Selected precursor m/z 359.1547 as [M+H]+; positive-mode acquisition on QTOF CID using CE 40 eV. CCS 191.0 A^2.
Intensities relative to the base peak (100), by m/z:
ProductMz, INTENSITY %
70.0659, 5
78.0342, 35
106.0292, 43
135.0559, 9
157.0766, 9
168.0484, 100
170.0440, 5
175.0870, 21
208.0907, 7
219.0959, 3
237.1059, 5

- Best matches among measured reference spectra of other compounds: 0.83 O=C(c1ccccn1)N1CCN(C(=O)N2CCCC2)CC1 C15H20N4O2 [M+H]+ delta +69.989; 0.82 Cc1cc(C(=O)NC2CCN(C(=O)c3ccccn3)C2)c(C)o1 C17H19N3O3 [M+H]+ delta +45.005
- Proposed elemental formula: C18H22N4O2S
- Annotate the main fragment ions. 168.0484 C8H10NOS+, 106.0292 C6H4NO+, 78.0342 C5H4N+
- what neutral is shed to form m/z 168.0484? C10H13N3O
- Peaks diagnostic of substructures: 70.0659 = pyrrolinium (proline/pyrrolidine immonium)
- Groups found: amide; pyridine; pyrrolidine; thiazole
- What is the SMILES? CC(C)(C)c1nc(C(=O)NC2CCN(C(=O)c3ccccn3)C2)cs1
